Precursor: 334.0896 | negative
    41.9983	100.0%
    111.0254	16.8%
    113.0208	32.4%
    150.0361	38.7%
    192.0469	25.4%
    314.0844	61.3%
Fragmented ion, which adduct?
[M-H]-
What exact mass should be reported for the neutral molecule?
335.0969
State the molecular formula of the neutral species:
C17H15F2NO4
Annotate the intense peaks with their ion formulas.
314.0844 C17H13FNO4-; 192.0469 C10H7FNO2-; 150.0361 C8H5FNO-; 113.0208 C6H3F2-; 41.9983 CNO-
Any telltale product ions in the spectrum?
41.9983 = cyanate
Substructures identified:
amide, alcohol, benzene ring, aryl fluoride
Proposed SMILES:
CC(O)(CNC(=O)c1ccc(F)cc1F)c1ccc2c(c1)OCO2
MS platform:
Orbitrap ID-X
CE:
NCE 30
